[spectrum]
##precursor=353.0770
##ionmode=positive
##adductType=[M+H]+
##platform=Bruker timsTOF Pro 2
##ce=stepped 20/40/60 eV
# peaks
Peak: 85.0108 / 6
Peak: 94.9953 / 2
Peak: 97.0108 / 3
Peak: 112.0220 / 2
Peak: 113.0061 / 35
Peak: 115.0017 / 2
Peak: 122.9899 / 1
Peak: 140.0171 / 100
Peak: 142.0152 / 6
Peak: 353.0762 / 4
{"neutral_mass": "352.0693", "precursor_ion": "C16H15F2N2O3S+", "formula": "C16H14F2N2O3S", "rdbe": "10", "smiles": "NC(=O)c1csc(CN2CC3Oc4c(F)ccc(F)c4OC3C2)c1"}
